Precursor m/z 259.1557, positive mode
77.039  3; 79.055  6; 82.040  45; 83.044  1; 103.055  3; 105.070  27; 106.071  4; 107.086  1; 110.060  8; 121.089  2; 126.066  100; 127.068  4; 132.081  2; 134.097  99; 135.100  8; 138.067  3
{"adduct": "[M+H]+", "formula": "C14H18N4O", "fragments": "134.097 C9H12N+, 126.066 C5H8N3O+, 82.040 C3H4N3+", "smiles": "Cc1cccc(C)c1NCc1nnc2n1CCOC2", "instrument": "Bruker timsTOF Pro 2", "collision_energy": "40 eV", "ccs": "159.4"}
